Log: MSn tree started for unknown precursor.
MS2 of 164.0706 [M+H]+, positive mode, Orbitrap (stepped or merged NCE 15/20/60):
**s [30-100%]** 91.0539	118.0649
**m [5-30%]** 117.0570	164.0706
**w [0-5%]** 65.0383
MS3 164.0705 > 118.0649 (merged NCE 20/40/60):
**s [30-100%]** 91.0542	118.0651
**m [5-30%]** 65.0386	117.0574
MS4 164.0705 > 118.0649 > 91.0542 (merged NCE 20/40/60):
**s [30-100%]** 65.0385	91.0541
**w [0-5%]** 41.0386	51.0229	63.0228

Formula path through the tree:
C9H10NO2+ -(CH2O2)-> C8H8N+ -(CHN)-> C7H7+
FORMULA	C9H9NO2
SMILES	O=C(O)C1CNc2ccccc21
NAME	Indoline-3-carboxylic acid
